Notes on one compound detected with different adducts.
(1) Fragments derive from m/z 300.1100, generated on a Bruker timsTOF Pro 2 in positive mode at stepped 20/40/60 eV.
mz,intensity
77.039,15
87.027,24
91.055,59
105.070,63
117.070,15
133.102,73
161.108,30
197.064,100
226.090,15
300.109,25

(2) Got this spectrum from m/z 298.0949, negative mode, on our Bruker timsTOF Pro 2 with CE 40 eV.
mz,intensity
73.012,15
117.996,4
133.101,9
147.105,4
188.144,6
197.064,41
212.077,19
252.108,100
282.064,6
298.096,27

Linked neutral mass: 299.1027 from 300.1100 as [M+H]+; 299.1022 from 298.0949 as [M-H]-
What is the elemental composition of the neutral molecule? C14H21NO2S2. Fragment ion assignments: from the [M+H]+ precursor, 226.090 C11H16NO2S+; 197.064 C10H13O2S+; 133.102 C10H13+; 117.070 C9H9+; 87.027 C4H7S+. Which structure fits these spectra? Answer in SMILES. CC(C)(C)c1ccc(S(=O)(=O)NCC2CSC2)cc1.
